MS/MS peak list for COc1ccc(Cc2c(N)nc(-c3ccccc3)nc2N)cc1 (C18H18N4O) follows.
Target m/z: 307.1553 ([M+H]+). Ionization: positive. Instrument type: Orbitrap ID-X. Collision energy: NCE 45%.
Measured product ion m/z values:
96.055  119
104.049  110
121.065  87
121.076  23
199.098  999
292.132  32
307.155  137
